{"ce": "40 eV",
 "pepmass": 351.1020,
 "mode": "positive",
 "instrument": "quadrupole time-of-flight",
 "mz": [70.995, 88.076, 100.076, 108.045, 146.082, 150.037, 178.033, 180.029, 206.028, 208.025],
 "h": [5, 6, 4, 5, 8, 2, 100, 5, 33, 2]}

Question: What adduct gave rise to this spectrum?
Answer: [M+H]+
Question: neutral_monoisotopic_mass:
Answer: 350.0936
Question: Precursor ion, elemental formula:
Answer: C16H19N2O5S+
Question: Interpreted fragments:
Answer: 206.028 C10H8NO2S+; 178.033 C9H8NOS+; 146.082 C6H12NO3+; 108.045 C6H6NO+; 88.076 C4H10NO+
Question: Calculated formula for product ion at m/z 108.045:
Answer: C6H6NO+
Question: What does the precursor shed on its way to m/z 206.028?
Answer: C6H11NO3
Question: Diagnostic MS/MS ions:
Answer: 100.076 = methylene-morpholinium
Question: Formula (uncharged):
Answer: C16H18N2O5S
Question: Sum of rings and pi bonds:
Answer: 9
Question: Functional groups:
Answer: ester, amide, morpholine, furan, thiazole
Question: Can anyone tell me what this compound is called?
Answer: 2-(morpholin-4-yl)-2-oxoethyl 2-[2-(5-methylfuran-2-yl)-1,3-thiazol-4-yl]acetate
Question: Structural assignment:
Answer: Cc1ccc(-c2nc(CC(=O)OCC(=O)N3CCOCC3)cs2)o1
